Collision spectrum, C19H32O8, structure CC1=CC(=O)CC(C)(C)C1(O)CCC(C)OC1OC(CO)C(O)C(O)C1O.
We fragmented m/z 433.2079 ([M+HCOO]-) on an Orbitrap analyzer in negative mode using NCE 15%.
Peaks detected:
<pre>
[44.9980,0.06] CHO2-
[89.0244,0.03] C3H5O3-
[179.0559,0.04] C6H11O6-
[387.2001,1.00] C19H31O8-
[433.2057,0.18]
</pre>
